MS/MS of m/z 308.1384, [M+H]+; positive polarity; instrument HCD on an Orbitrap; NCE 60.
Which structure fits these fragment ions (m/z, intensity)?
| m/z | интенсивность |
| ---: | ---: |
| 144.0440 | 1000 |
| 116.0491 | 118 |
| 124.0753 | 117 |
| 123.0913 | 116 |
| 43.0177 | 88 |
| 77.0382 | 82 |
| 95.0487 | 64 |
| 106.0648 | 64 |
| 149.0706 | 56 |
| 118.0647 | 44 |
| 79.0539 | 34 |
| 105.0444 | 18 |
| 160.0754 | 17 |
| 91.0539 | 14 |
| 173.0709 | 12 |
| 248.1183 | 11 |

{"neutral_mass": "307.1321", "candidate_formulas": "C15H21ClF3N (-1.1 ppm), C13H17F4N3O (+1.1 ppm), C8H15F2N9O2 (-1.8 ppm), C18H17N3O2 (-3.1 ppm), C9H19FN7O2P (-3.5 ppm); 16 CHNOPSFCl formulas within 5 ppm", "formula": "C18H17N3O2", "precursor_ion": "C18H18N3O2+", "fragments": "144.0440 C9H6NO+; 123.0913 C7H11N2+; 116.0491 C8H6N+; 106.0648 C7H8N+; 77.0382 C6H5+", "diagnostic_ions": "77.0382 = phenyl", "groups": "amide; benzene ring; pyridine", "smiles": "Cc1cc(C)nc(NC(=O)c2c(-c3ccccc3)noc2C)c1"}
